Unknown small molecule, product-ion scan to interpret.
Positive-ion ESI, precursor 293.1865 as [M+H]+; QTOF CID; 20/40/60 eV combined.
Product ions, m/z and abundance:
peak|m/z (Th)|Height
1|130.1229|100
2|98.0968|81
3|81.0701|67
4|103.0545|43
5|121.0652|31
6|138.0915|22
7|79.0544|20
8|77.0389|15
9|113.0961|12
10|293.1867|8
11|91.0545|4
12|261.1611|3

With [M+H]+ as the ion type, we get M = 293.1865 - 1.0073 = 292.1792.
10 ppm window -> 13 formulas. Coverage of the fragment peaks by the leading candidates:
C9H24N8OS -0.5 ppm, 77%
C16H24N2O3 +1.8 ppm, 100%
C10H25N6O2P +5.3 ppm, 76%
C9H21FN8O2 +7.1 ppm, 76%
Best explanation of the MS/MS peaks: C16H24N2O3 (+1.8 ppm, RDBE 6).
Main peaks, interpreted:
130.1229 C7H16NO+, loss of C9H9NO2
121.0652 C8H9O+, loss of C8H16N2O2
103.0545 C8H7+, loss of C8H18N2O3
98.0968 C6H12N+, loss of C10H13NO3
81.0701 C6H9+, loss of C10H16N2O3
Substructures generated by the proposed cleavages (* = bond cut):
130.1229 *NC1CCCCC1OC
121.0652 *C(CO)c1ccccc1
103.0545 *CC(*)c1ccccc1
98.0968 *NC1CCCCC1*
Hence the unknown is COC1CCCCC1NC(=O)NC(CO)c1ccccc1, corresponding to C16H24N2O3.
